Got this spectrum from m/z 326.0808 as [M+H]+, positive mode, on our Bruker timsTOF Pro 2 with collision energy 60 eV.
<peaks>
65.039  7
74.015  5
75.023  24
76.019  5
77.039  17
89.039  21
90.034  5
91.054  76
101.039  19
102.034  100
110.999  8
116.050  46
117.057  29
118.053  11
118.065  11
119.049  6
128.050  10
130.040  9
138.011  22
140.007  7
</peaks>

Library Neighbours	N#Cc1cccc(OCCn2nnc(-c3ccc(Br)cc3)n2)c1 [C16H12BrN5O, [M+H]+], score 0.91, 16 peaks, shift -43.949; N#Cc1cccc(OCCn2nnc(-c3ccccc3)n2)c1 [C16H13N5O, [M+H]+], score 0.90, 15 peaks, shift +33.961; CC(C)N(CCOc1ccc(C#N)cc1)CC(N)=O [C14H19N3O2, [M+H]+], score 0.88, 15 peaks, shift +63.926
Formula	C16H12ClN5O
Precursor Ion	C16H13ClN5O+
Fragments	117.057 C8H7N+, 116.050 C8H6N+, 102.034 C7H4N+, 91.054 C7H7+, 75.023 C6H3+
Rdbe	13
Groups	nitrile; benzene ring; aryl chloride
Smiles	N#Cc1cccc(OCCn2nnc(-c3ccc(Cl)cc3)n2)c1
Name	3-{2-[5-(4-chlorophenyl)-2H-1,2,3,4-tetrazol-2-yl]ethoxy}benzonitrile
